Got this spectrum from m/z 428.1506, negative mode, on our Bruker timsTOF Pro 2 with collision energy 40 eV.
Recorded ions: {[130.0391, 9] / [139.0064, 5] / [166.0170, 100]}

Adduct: [M+HCOO]-
Neutral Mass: 383.1513
Formula: C20H22ClN5O
Precursor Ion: C21H23ClN5O3-
Fragments: 166.0170 C7H5ClN3-; 130.0391 C7H4N3-
Smiles: Cc1ccc(CC2CN(C(=O)NCCc3cnc4c(Cl)cnn4c3)C2)cc1
